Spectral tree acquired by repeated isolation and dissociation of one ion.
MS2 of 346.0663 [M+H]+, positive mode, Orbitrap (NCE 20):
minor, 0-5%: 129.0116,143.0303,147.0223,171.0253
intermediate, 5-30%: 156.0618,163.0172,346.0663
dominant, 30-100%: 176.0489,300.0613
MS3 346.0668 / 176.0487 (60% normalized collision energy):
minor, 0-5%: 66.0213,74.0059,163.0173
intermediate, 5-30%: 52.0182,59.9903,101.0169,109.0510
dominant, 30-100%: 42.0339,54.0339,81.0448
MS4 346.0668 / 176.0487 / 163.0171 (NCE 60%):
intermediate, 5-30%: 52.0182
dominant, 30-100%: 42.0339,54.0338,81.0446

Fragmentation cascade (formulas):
C13H14F2N3O4S+, minus C8H4F2O2 gives C5H10N3O2S+
Question: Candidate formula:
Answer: C13H13F2N3O4S
Question: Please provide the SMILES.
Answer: CN(C(C(=O)O)c1c(F)cccc1F)S(=O)(=O)c1cn(C)cn1
